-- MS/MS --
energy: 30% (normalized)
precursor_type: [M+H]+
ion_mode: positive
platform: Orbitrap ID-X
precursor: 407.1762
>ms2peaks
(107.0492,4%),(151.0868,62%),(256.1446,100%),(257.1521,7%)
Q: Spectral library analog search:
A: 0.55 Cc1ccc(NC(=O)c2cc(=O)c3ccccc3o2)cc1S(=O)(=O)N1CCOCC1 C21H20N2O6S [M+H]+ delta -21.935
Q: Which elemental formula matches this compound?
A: C19H26N4O4S
Q: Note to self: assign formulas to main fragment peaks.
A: 256.1446 C15H18N3O+, 151.0868 C8H11N2O+
Q: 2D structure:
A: CCCc1cc(C(=O)Nc2ccc(CS(=O)(=O)N3CCOCC3)cc2)n(C)n1
